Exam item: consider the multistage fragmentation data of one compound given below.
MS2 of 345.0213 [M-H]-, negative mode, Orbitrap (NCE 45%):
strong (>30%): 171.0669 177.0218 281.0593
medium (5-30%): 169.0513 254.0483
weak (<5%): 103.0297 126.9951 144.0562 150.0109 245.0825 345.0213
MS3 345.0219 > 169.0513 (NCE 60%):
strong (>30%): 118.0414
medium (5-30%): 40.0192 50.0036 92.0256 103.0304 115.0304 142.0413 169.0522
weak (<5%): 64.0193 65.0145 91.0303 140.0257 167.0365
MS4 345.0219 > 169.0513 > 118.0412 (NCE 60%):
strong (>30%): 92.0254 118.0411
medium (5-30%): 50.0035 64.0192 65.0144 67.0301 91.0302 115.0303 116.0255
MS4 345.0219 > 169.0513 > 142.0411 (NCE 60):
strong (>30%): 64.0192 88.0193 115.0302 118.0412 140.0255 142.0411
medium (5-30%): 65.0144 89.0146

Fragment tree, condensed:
C15H10ClN4O2S- -(C6H5ClO2S)-> C9H5N4- -(C3HN)-> C6H4N3-
C15H10ClN4O2S- -(C6H5ClO2S)-> C9H5N4- -(CHN)-> C8H4N3-
formula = C15H11ClN4O2S
smiles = O=S(=O)(Nc1ccc(-c2cncnc2)cn1)c1cccc(Cl)c1
